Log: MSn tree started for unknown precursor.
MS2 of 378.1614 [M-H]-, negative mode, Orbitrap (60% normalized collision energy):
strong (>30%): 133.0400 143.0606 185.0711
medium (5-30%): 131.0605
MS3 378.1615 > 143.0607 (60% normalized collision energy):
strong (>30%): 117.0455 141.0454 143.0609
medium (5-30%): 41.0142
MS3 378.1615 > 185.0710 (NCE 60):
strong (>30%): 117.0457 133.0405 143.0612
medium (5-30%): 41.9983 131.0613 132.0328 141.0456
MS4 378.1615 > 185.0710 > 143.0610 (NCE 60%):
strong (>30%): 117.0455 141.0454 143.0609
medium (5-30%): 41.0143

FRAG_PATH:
C22H21FN3O2- -(C13H14FNO2)-> C9H7N2-
C22H21FN3O2- -(C11H12FNO)-> C11H9N2O- -(C2H2O)-> C9H7N2-
{"formula": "C22H22FN3O2", "smiles": "C1=C(n2c(=O)[nH]c3ccccc32)CCN(CCCC(=O)c2ccc(F)cc2)C1", "name": "droperidol"}
